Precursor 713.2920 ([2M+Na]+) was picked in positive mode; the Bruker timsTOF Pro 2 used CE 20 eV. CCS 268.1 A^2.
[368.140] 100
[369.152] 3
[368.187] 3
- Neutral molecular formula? C18H23N3O2S
- Determine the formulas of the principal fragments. 368.140 C18H23N3NaO2S+
